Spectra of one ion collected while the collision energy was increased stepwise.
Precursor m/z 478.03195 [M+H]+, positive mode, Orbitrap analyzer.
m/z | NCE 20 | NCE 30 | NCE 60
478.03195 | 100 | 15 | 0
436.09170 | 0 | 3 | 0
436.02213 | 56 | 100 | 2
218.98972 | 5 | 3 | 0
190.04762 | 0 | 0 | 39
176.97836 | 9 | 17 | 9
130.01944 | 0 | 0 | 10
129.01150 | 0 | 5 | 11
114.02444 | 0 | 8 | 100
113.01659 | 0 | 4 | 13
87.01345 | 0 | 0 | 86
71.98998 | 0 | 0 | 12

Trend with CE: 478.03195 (C15H14F6N3O4S2+) dominant early, 114.02444 (C4H6N2S+) dominant late.
Predicted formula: C15H13F6N3O4S2
To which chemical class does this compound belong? Benzene and substituted derivatives / Sulfanilides
Any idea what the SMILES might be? CC(=O)Nc1nc(C)c(S(=O)(=O)Nc2ccc(C(O)(C(F)(F)F)C(F)(F)F)cc2)s1
